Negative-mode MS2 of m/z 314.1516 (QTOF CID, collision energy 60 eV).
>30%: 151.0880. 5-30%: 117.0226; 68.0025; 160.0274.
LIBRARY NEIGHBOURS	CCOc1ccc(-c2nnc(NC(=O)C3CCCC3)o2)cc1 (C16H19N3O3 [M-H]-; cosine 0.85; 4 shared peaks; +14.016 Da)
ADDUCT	[M-H]-
NEUTRAL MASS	315.1583
CANDIDATE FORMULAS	C17H21N3O3 (+1.9 ppm), C14H28ClF2NS (-3.3 ppm), C10H26N3O6P (+9.4 ppm); 34 CHNOPSFCl formulas within 10 ppm
FORMULA	C17H21N3O3
PRECURSOR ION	C17H20N3O3-
RDBE	9
SMILES	CCOc1ccc(-c2nnc(NC(=O)C3CCCCC3)o2)cc1
NAME	N-[5-(4-ethoxyphenyl)-1,3,4-oxadiazol-2-yl]cyclohexanecarboxamide
